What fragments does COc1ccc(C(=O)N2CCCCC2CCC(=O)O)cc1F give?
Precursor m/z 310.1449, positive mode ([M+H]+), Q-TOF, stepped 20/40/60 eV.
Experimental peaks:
TALL (> 30 %): 153.036 [C8H6FO2+] | MEDIUM (5–30 %): 77.039, 95.030 [C6H4F+], 110.017 [C6H3FO+], 125.040 [C7H6FO+], 140.107 [C8H14NO+] | SHORT (≤ 5 %): 97.046 [C6H6F+], 310.146 [C16H21FNO4+]
CCS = 170.4
